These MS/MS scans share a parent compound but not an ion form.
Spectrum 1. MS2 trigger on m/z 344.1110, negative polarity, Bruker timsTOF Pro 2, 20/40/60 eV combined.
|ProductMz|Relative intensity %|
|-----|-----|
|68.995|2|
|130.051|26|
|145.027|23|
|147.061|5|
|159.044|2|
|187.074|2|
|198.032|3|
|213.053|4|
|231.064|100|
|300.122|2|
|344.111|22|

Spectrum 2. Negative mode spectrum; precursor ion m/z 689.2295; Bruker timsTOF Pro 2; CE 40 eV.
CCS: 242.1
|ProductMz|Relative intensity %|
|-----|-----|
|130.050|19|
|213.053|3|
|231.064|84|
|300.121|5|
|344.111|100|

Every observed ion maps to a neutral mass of 345.1183 from 344.1110 as [M-H]-; 345.1184 from 689.2295 as [2M-H]-.
FORMULA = C16H18F3NO4
FRAGMENTS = from the [M-H]- precursor, 213.053 C11H8F3O-, 147.061 C10H8F-, 145.027 C7H4F3-, 130.051 C5H8NO3-
SMILES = CC(CC(=O)N1CCOCC1C(=O)O)c1ccccc1C(F)(F)F
